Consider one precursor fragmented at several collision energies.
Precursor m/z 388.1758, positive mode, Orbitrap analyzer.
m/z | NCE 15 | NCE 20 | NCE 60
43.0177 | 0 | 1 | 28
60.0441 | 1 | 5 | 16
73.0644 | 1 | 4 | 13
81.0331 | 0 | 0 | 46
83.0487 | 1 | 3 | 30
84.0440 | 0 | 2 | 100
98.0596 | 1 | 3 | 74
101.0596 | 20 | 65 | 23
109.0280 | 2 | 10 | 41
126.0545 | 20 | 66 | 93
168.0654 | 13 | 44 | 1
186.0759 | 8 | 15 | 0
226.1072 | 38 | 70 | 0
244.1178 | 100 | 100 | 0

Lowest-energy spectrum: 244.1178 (C11H18NO5+) on top. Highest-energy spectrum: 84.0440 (C4H6NO+) on top.
adduct: [M+H]+
fragments: 244.1178 C11H18NO5+, 226.1072 C11H16NO4+, 186.0759 C8H12NO4+, 168.0654 C8H10NO3+, 126.0545 C6H8NO2+, 109.0280 C6H5O2+, 101.0596 C5H9O2+, 98.0596 C5H8NO+
formula: C21H25NO6
class: Organoheterocyclic compounds / Pyranodioxins
smiles: CC(=O)NC1C(Oc2cccc3ccccc23)OC2COC(C)(C)OC2C1O
